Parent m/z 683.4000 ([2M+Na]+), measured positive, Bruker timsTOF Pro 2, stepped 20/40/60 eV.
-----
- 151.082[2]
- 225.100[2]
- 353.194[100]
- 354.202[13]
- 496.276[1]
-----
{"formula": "C18H26N4O2", "smiles": "NC(=O)C1CCN(C(=O)NCC2CCN(c3ccccc3)C2)CC1", "name": "N1-[(1-phenylpyrrolidin-3-yl)methyl]piperidine-1,4-dicarboxamide"}
